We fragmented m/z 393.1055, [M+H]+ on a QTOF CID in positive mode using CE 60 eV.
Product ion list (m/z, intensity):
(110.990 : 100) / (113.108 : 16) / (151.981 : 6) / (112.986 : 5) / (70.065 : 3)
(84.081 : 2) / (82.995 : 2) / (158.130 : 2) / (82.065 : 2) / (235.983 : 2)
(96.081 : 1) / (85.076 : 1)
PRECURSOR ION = C17H21N4O3S2+
FRAGMENTS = 151.981 C6H2NO2S+; 113.108 C6H13N2+; 110.990 C5H3OS+
FORMULA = C17H20N4O3S2
SMILES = NC(=O)CN1CCCN(C(=O)c2ccsc2NC(=O)c2cccs2)CC1
